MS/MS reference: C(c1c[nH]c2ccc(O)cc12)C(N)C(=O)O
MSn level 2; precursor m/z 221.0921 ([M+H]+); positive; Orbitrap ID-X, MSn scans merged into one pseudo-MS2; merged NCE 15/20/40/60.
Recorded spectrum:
Big peaks: 134.060 [C8H8NO+],162.055,204.066 [C11H10NO3+]
Mid-size peaks: 95.049,103.054,106.065 [C7H8N+],107.049,115.054 [C9H7+],117.057 [C8H7N+],130.065 [C9H8N+],131.049 [C9H7O+],133.052 [C8H7NO+],158.060 [C10H8NO+],159.068 [C10H9NO+],160.076 [C10H10NO+],186.055 [C11H8NO2+]
